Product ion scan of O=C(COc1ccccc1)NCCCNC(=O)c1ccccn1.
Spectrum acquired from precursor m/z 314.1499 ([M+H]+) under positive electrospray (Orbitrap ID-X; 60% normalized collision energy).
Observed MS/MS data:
m/z: 42.0337,43.0415,58.0648,71.0362,79.0539,95.0489,96.0441,98.0836,99.0676,105.0445,107.0489,124.0391,135.0551,162.1028,163.0866,192.1021
INTENSITY: 114,50,35,40,62,62,343,43,999,82,426,512,568,44,106,53
ion: C2H4N+,C2H5N+,C3H8N+,C3H5NO+,C6H7+,C6H7O+,C5H6NO+,C5H10N2+,C5H9NO+,C6H5N2+,C7H7O+,C6H6NO2+,C7H7N2O+,C9H12N3+,C9H11N2O+,C11H14NO2+
